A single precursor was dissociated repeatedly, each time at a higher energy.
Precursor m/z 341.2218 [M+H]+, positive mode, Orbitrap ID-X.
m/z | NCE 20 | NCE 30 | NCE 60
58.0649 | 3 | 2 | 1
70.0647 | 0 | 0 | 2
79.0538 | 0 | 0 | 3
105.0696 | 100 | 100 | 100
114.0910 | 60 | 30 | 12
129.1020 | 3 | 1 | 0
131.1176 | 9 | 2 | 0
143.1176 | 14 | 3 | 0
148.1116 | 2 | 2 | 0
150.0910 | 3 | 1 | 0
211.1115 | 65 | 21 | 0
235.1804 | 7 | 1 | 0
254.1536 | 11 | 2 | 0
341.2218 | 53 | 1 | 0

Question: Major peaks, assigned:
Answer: 254.1536 C17H20NO+; 211.1115 C15H15O+; 143.1176 C7H15N2O+; 114.0910 C6H12NO+; 105.0696 C8H9+
Question: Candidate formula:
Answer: C21H28N2O2
Question: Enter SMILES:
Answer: Cc1ccc(COc2ccccc2CNCCN2CCOCC2)cc1
Question: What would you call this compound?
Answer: N-{2-[(4-methylbenzyl)oxy]benzyl}-2-(morpholin-4-yl)ethanamine
